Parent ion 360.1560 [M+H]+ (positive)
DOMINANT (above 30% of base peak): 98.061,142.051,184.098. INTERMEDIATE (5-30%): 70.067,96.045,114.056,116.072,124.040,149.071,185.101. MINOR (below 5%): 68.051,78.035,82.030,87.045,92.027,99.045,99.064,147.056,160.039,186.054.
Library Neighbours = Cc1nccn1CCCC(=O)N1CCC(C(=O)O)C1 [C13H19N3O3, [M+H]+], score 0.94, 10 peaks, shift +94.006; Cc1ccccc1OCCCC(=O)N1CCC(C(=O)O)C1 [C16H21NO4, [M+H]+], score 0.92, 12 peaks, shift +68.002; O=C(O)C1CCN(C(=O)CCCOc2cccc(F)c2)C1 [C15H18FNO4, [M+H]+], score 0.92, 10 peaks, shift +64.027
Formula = C18H21N3O5
Rdbe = 10
Smiles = COc1ccc(-c2noc(CCCC(=O)N3CCC(C(=O)O)C3)n2)cc1
Instrument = Bruker timsTOF Pro 2
Collision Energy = 60 eV
Ccs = 187.9
